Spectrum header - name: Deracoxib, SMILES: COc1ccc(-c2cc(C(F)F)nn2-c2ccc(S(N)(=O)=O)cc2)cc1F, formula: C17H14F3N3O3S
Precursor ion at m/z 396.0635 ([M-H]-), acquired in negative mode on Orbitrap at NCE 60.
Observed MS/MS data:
136.020 100
160.020 11
226.035 26
249.060 10
266.072 19
276.057 15
277.064 24
302.066 54
